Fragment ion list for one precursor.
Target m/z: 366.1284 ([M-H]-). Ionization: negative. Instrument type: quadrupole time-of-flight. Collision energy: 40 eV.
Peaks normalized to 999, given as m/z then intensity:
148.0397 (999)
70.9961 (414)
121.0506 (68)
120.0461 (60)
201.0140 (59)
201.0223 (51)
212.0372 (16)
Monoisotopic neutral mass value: 367.1354. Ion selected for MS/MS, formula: C20H20N3O2S-. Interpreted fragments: 148.0397 C8H6NO2-, 120.0461 C7H6NO-. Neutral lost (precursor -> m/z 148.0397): C12H14N2S. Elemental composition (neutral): C20H21N3O2S. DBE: 12. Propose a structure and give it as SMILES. O(CCC)c1ccc(NC(=O)Cc2csc(-c3cccnc3)n2)c(C)c1.
